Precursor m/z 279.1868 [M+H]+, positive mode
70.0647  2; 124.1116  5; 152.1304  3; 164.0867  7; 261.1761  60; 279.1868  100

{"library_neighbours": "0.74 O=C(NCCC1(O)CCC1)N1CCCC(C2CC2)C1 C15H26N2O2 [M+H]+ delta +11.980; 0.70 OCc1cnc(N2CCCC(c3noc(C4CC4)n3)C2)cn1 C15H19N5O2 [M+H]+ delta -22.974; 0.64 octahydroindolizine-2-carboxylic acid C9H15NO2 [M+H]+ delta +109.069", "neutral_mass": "278.1794", "candidate_formulas": "C16H23FN2O (+0.3 ppm), C13H24F2N2O2 (-3.8 ppm), C19H22N2 (+4.4 ppm); 4 CHNOPSFCl formulas within 5 ppm", "formula": "C16H23FN2O", "smiles": "OC(CN1CCN(Cc2ccccc2F)CC1)C1CC1", "instrument": "Orbitrap ID-X", "collision_energy": "NCE 20%"}
